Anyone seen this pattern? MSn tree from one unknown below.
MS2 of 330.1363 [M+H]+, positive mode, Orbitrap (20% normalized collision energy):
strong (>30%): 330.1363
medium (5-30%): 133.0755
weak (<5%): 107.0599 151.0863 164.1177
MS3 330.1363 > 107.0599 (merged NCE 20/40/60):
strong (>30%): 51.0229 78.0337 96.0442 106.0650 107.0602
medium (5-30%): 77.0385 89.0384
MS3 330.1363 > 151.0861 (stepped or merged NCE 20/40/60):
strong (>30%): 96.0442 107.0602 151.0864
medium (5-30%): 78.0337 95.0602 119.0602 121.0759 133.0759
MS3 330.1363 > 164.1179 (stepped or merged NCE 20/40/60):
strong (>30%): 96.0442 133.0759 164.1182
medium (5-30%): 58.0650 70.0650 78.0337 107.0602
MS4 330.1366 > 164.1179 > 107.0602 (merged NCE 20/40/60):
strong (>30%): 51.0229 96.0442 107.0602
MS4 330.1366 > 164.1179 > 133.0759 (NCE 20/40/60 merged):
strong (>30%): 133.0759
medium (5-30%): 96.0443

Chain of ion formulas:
C18H21ClN3O+ -(C12H14ClNO)-> C6H7N2+
C18H21ClN3O+ -(C9H7ClO)-> C9H14N3+ -(C3H7N)-> C6H7N2+
C18H21ClN3O+ -(C9H7ClO)-> C9H14N3+ -(CH5N)-> C8H9N2+
- Determine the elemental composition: C18H20ClN3O
- Structure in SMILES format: N(C)(C(=O)CCc1cccc(Cl)c1)C1CN(c2ccccn2)C1
